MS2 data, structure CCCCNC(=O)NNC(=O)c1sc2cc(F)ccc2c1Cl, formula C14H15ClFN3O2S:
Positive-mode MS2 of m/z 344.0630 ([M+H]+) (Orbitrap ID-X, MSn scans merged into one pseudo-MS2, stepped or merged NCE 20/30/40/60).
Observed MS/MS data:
Large [30-100%]: 152.0089 [C8H5FS+],186.9777 [C8H5ClFS+],244.9944 [C9H7ClFN2OS+]
Medium [5-30%]: 59.0239 [CH3N2O+],108.0368,172.9620,212.9571 [C9H3ClFOS+]
Small [0-5%]: 107.0290,143.0057
